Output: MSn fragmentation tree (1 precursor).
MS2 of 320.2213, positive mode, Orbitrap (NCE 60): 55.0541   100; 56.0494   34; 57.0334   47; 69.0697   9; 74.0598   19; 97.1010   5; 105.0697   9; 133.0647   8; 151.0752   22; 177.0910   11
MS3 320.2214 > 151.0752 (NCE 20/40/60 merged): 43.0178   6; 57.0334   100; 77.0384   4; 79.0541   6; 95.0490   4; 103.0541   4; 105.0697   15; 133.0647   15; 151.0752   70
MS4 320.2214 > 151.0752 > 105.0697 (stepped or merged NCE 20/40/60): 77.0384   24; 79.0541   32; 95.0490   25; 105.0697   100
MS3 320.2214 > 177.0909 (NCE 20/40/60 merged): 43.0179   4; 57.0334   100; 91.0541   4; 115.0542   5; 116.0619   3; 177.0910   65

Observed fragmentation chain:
C19H30NO3+ -(C10H19NO)-> C9H11O2+ -(CH2O2)-> C8H9+
C19H30NO3+ -(C8H17NO)-> C11H13O2+
Adduct: [M+H]+
Formula: C19H29NO3
Smiles: CCC(=O)c1ccc(OCC(O)CNC2CCCCCC2)cc1
